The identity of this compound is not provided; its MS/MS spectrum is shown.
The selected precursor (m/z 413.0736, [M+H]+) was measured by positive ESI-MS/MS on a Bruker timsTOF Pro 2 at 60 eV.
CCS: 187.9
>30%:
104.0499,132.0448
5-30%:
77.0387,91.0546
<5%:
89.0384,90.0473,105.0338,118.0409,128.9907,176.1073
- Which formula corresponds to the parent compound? C18H18ClFN2O4S
- Suggested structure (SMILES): O=C(c1ccc(CNS(=O)(=O)c2ccc(F)c(Cl)c2)cc1)N1CCOCC1
- Name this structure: 3-chloro-4-fluoro-N-{[4-(morpholine-4-carbonyl)phenyl]methyl}benzene-1-sulfonamide
